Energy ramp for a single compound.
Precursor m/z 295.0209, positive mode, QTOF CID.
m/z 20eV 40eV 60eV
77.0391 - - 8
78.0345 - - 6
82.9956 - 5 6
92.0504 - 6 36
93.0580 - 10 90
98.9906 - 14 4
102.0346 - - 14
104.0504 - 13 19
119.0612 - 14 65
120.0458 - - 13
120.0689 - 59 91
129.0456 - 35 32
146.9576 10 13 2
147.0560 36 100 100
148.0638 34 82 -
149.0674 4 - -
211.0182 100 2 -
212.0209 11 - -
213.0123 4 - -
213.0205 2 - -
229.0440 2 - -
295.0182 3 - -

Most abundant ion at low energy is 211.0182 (C8H7N2O3S+); at high energy it is 147.0560 (C8H7N2O+).
{"adduct": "[M+H]+", "fragments": "211.0182 C8H7N2O3S+, 148.0638 C8H8N2O+, 147.0560 C8H7N2O+, 146.9576 C4H3O2S2+, 129.0456 C8H5N2+, 120.0689 C7H8N2+, 120.0458 C7H6NO+, 119.0612 C7H7N2+", "formula": "C12H10N2O3S2", "smiles": "O=C1NCc2cccc(NS(=O)(=O)c3cccs3)c21"}
